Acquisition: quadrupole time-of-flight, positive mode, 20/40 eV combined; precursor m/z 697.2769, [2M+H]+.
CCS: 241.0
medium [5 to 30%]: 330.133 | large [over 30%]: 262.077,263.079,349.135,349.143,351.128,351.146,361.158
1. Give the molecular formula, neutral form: C17H21ClN4O2
